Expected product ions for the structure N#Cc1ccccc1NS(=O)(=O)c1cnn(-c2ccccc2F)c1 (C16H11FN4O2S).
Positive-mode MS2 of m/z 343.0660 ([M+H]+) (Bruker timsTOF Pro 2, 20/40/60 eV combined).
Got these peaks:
{122.041, 50};{133.045, 24};{135.048, 26};{161.052, 28} <C9H6FN2+>;{162.059, 75};{163.067, 100} <C9H8FN2+>;{225.013, 31} <C9H6FN2O2S+>;{343.067, 91} <C16H12FN4O2S+>
